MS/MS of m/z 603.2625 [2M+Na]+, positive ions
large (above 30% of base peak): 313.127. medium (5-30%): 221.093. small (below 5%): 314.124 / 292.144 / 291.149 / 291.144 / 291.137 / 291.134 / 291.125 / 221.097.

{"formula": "C12H17F3N4O", "instrument": "Bruker timsTOF Pro 2", "collision_energy": "40 eV", "ccs": "239.9"}
